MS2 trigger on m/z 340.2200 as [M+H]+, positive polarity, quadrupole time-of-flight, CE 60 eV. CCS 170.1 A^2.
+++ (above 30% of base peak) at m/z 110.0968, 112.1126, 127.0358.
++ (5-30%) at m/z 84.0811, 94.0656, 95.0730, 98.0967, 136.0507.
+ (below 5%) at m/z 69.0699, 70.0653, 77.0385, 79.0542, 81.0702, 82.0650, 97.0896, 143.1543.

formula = C18H27F2N3O
smiles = CC(CNC(=O)N(C)CC1CCCN(C)C1)c1ccc(F)c(F)c1
